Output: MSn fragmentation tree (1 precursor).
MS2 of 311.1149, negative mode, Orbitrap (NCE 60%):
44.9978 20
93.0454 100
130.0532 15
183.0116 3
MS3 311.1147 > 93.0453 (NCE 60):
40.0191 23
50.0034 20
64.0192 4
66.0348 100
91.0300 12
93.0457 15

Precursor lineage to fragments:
C16H15N4O3- -(C11H10N2O3)-> C5H5N2-
adduct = [M+HCOO]-
formula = C15H14N4O
class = N-alkylindoles
smiles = Cn1ccc2cc(NC(=O)Nc3cccnc3)ccc21
